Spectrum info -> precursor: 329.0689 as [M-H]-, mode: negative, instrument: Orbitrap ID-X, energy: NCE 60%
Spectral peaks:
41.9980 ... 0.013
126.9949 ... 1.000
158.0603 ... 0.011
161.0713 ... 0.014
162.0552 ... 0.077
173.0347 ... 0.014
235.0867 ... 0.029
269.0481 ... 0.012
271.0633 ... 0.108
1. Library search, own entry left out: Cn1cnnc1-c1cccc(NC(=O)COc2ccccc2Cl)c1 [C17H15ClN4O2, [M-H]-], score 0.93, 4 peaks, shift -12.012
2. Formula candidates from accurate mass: C13H13F3N4OS (-0.1 ppm), C12H15ClF4N2O2 (+1.1 ppm), C12H20F2O4S2 (-2.8 ppm), C17H15ClN2O3 (-2.9 ppm); 42 CHNOPSFCl formulas within 5 ppm
3. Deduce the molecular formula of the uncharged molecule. C17H15ClN2O3
4. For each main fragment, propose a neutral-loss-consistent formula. 271.0633 C15H12ClN2O-; 162.0552 C9H8NO2-; 126.9949 C6H4ClO-
5. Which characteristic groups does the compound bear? amide, lactam, benzene ring, aryl chloride
6. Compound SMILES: c1cc(NC(=O)COc2ccc(Cl)cc2)cc2c1NC(=O)CC2
